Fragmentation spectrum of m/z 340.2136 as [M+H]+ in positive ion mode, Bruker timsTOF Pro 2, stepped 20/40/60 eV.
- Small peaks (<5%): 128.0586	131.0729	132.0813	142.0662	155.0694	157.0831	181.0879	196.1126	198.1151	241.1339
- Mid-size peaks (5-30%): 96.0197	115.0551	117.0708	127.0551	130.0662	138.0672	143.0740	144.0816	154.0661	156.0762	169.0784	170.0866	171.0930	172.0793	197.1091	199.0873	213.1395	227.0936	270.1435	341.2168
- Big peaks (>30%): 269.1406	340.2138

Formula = C19H25N5O
Smiles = CC(C)n1cc(C(=O)N2CCc3c(CN4CCCC4)cccc32)nn1
